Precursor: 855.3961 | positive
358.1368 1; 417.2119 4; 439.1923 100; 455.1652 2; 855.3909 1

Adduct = [2M+Na]+
Neutral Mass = 416.2024
Formula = C22H26F2N4O2
Instrument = Bruker timsTOF Pro 2
Collision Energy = 20/40/60 eV combined
Ccs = 281.9
